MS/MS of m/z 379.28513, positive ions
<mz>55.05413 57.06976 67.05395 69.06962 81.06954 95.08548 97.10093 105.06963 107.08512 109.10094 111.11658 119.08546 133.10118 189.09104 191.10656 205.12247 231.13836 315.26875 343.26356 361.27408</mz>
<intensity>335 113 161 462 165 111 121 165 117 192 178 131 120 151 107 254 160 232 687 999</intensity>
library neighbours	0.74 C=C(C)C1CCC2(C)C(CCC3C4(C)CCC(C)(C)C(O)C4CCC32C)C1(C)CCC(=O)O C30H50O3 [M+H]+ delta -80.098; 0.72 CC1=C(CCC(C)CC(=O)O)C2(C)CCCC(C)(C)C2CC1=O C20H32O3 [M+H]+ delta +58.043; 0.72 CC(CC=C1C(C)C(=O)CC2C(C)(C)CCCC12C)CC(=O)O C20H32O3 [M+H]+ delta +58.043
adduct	[M+H-H2O]+
formula	C23H40O5
precursor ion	C23H39O4+
fragments	361.27408 C23H37O3+; 343.26356 C23H35O2+; 315.26875 C22H35O+; 205.12247 C13H17O2+; 111.11658 C8H15+; 109.10094 C8H13+; 69.06962 C5H9+; 55.05413 C4H7+
class	Lipids and lipid-like molecules > Prenol lipids > Diterpenoids
groups	carboxylic acid, alcohol
smiles	CCC(C)CC(C)CC(CO)CC(C)C=C(C)C=C(CC(C)C(=O)O)C(=O)O
name	Radiclonic acid
instrument	Orbitrap ID-X
collision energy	stepped or merged NCE 15/20/60
